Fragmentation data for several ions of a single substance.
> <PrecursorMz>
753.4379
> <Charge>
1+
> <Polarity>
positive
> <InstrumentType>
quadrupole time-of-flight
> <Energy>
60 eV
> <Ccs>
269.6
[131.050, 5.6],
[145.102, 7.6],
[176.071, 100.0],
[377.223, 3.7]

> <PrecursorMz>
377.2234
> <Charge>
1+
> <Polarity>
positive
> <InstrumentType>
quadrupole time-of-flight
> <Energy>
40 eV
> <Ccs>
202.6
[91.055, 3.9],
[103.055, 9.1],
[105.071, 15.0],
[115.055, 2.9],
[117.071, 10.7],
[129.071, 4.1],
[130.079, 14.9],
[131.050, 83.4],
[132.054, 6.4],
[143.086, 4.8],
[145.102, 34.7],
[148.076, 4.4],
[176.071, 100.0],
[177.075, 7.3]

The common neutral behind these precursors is 376.2153 from 753.4379 as [2M+H]+; 376.2161 from 377.2234 as [M+H]+.
Molecular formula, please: C24H28N2O2
Q: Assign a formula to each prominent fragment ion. from the [M+H]+ precursor, 176.071 C10H10NO2+, 145.102 C11H13+, 131.050 C9H7O+, 130.079 C10H10+, 105.071 C8H9+
Structure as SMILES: c1(CCC(N)=O)ccc(C(=O)N(C2CC2)C2CC(c3ccccc3C)C2)cc1
Name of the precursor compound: 4-(2-carbamoylethyl)-N-cyclopropyl-N-[3-(2-methylphenyl)cyclobutyl]benzamide
